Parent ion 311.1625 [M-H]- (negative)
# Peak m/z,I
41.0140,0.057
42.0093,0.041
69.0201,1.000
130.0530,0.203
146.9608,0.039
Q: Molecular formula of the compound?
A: C16H20N6O
Q: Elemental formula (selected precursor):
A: C16H19N6O-
Q: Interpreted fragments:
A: 130.0530 C8H6N2-, 69.0201 CHN4-
Q: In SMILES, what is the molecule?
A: CC(C)n1ccc2c(NC(=O)CCCn3cnnn3)cccc21
Q: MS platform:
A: Orbitrap ID-X
Q: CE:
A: 60% (normalized)
